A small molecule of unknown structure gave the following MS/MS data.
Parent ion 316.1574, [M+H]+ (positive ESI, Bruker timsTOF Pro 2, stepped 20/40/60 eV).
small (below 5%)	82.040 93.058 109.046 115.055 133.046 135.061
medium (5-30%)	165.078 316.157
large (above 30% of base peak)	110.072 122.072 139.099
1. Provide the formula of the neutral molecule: C16H18FN5O
2. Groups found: urea; benzene ring; aryl fluoride
3. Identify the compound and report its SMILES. O=C(NCc1nnc2n1CCC2)NC1(c2cccc(F)c2)CC1
4. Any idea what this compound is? 3-[1-(3-fluorophenyl)cyclopropyl]-1-({5H,6H,7H-pyrrolo[2,1-c][1,2,4]triazol-3-yl}methyl)urea
